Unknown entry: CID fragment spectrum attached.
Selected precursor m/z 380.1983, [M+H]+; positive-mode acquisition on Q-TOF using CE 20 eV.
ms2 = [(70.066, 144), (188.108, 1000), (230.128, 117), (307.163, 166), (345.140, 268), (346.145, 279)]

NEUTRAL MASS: 379.1896
FORMULA: C22H25N3O3
RDBE: 12
SMILES: CC(=O)N(C)c1cccc(NC(=O)C2CCCN2C(=O)Cc2ccccc2)c1
